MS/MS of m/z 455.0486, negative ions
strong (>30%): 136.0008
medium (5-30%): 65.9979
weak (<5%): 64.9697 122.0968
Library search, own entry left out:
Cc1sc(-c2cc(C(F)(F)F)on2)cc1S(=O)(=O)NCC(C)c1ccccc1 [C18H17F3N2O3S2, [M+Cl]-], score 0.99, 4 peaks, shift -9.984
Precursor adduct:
[M+Cl]-
What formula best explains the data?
C17H19F3N2O3S2
Candidate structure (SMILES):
Cc1sc(-c2cc(C(F)(F)F)on2)cc1S(=O)(=O)NCCC1=CCCCC1
Structure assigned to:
N-[2-(CYCLOHEX-1-EN-1-YL)ETHYL]-2-METHYL-5-[5-(TRIFLUOROMETHYL)-1,2-OXAZOL-3-YL]THIOPHENE-3-SULFONAMIDE
MS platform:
Orbitrap ID-X
Energy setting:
NCE 60
